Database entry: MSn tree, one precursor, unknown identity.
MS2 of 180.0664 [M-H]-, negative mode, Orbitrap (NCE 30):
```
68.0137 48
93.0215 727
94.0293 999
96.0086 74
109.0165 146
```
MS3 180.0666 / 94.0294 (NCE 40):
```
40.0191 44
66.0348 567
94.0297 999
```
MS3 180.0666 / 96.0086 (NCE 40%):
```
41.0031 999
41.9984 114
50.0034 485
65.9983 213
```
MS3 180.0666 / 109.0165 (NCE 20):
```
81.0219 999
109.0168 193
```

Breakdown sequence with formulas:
C9H10NO3-, minus C4H6O2 gives C5H4NO-
C9H10NO3-, minus C4H7O gives C5H3NO2-
From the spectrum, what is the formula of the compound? C9H11NO3
Structure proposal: CC(C)Oc1cncc(C(=O)O)c1
Name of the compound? 5-Isopropoxynicotinic acid
